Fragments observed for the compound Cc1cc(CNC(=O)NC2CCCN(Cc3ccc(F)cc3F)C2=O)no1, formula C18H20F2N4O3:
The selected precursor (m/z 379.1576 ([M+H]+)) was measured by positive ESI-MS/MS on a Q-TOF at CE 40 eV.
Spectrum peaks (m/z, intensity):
**+++ (30-100%)** 127.036, 196.094
**++ (5-30%)** 70.065, 113.071, 223.105, 241.116, 267.094
**+ (0-5%)** 153.067
Collision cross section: 185.8
